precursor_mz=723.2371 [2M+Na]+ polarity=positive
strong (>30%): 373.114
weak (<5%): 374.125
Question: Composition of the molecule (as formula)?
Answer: C18H17F3N2O2
Question: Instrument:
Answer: Bruker timsTOF Pro 2
Question: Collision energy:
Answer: 60 eV
Question: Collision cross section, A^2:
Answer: 252.0
